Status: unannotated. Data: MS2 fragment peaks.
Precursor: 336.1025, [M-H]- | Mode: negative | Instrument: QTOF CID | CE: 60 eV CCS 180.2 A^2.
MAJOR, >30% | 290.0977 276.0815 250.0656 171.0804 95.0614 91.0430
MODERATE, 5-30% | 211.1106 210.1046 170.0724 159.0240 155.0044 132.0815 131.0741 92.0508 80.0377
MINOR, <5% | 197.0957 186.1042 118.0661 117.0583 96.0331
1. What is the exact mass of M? 337.1096
2. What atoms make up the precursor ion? C15H18N3O4S-
3. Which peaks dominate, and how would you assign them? 290.0977 C14H16N3O2S-, 276.0815 C13H14N3O2S-, 250.0656 C11H12N3O2S-, 95.0614 C5H7N2-, 91.0430 C6H5N-
4. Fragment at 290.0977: C14H16N3O2S-
5. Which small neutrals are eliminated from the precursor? CH2O2 (formic acid (or H2O + CO)) to 290.0977
6. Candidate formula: C15H19N3O4S
7. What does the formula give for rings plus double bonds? 8
8. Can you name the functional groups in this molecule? carboxylic acid; aniline nitrogen; sulfonamide; benzene ring; imidazole
9. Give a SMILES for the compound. Cc1ncc(S(=O)(=O)Nc2ccc(C(C)(C)C(=O)O)cc2)n1C
